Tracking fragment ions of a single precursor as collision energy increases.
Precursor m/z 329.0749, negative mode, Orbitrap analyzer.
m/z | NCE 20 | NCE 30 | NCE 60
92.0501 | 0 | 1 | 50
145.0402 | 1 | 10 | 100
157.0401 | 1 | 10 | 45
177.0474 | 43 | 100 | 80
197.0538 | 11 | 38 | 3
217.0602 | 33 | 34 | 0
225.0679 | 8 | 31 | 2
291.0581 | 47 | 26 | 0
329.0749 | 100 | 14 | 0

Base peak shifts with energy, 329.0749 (C14H12F3N2O4-) first, then 145.0402 (C8H5N2O-) at the top of the ramp.
Adduct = [M-H]-
Fragments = 291.0581 C14H9F2N2O3-; 217.0602 C9H8F3N2O-; 177.0474 C9H6FN2O-; 157.0401 C9H5N2O-; 145.0402 C8H5N2O-; 92.0501 C6H6N-
Formula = C14H13F3N2O4
Smiles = O=C(NCC(F)(F)F)c1ccccc1NC(=O)C1CC1C(=O)O
